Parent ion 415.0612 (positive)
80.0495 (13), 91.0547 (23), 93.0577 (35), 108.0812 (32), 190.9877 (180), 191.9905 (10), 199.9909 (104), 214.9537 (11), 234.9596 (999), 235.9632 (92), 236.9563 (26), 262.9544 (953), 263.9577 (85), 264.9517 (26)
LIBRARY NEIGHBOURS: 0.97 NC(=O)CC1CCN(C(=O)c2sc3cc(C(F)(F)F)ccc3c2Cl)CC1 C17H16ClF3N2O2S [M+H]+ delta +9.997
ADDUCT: [M+H]+
NEUTRAL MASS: 414.0529
FORMULA: C17H14ClF3N4OS
SMILES: O=C(c1sc2cc(C(F)(F)F)ccc2c1Cl)N1CCCC(c2c[nH]nn2)C1
INSTRUMENT: Bruker timsTOF Pro 2
COLLISION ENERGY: 60 eV
CCS: 192.1
